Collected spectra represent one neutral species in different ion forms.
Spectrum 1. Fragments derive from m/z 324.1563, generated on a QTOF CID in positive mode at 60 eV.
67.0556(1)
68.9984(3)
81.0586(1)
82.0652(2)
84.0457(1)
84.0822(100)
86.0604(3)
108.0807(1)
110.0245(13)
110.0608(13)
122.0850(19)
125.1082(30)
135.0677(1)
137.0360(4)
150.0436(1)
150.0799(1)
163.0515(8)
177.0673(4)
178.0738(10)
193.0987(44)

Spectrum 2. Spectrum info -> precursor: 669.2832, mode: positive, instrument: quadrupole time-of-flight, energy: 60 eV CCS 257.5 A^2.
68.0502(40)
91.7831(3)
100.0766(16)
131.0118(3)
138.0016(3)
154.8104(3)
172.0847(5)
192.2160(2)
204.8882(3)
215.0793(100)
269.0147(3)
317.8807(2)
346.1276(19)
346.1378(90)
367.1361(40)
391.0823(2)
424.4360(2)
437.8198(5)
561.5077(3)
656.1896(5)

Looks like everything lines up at 323.1490 from 324.1563 as [M+H]+, 323.1470 from 669.2832 as [2M+Na]+ neutral.
Question: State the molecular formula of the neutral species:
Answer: C15H21N3O5
Question: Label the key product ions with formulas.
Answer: from the [2M+Na]+ precursor, 346.1378 C15H21N3NaO5+; 215.0793 C10H12N2NaO2+; 172.0847 C8H11N3Na+; 100.0766 C5H10NO+; 68.0502 C4H6N+
Question: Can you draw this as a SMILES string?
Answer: Cc1nc(C(C)(C)C)[nH]c(=O)c1C(=O)N1CCOC(C(=O)O)C1
Question: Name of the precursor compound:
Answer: 4-(2-tert-butyl-4-methyl-6-oxo-1,6-dihydropyrimidine-5-carbonyl)morpholine-2-carboxylic acid
